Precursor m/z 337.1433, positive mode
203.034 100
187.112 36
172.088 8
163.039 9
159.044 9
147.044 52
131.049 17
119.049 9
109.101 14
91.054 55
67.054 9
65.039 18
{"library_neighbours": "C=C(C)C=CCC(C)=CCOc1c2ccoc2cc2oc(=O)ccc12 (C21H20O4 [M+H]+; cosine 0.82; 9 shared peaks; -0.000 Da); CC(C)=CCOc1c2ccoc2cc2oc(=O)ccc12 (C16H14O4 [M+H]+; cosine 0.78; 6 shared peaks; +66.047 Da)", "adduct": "[M+H-H2O]+", "candidate_formulas": "C13H23F5O5 (+0.1 ppm), C21H22O5 (-0.4 ppm), C12H21F3N6OS (+4.6 ppm); 34 CHNOPSFCl formulas within 5 ppm", "formula": "C21H22O5", "rdbe": "11", "class": "Terpene lactones", "np_class": "Shikimates and Phenylpropanoids > Coumarins > Furocoumarins", "name": "Notopterol", "smiles": "CC(C)=CC(O)CC(C)=CCOc1c2ccoc2cc2oc(=O)ccc12", "reported_from": "Hansenia forbesii, Hansenia weberbaueriana", "instrument": "Orbitrap ID-X, MSn scans merged into one pseudo-MS2", "collision_energy": "NCE 15/20/40/60 merged"}
